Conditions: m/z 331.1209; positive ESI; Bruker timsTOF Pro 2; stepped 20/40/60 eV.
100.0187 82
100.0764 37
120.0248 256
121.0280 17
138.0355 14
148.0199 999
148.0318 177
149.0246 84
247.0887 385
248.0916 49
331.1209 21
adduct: [M+H]+
neutral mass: 330.1128
candidate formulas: C16H15FN4O3 (+2.4 ppm), C17H24Cl2O2 (-5.2 ppm), C11H13F3N8O (-8.5 ppm); 67 CHNOPSFCl formulas within 10 ppm
formula: C16H15FN4O3
fragments: 247.0887 C13H12FN2O2+; 148.0199 C8H3FNO+; 120.0248 C7H3FN+
smiles: Cc1noc(C2C(C)OCCN2C(=O)c2ccc(F)c(C#N)c2)n1
